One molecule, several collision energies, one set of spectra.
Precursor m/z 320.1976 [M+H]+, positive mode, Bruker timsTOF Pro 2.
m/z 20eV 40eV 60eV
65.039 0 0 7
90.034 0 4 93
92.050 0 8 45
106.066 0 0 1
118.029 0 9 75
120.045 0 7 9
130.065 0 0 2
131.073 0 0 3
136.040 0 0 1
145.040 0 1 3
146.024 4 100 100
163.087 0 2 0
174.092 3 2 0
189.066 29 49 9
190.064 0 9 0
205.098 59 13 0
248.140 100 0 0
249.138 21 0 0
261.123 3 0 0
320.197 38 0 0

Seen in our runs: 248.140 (C13H18N3O2+) tops the low-energy scan, 146.024 (C8H4NO2+) tops the high-energy scan.
{"fragments": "248.140 C13H18N3O2+, 205.098 C11H13N2O2+, 189.066 C10H9N2O2+, 146.024 C8H4NO2+, 118.029 C7H4NO+, 92.050 C6H6N+, 90.034 C6H4N+", "formula": "C17H25N3O3", "smiles": "C(=O)(c1cccc(NC(=O)NC(C)C)c1)N1CCOCC1(C)C"}
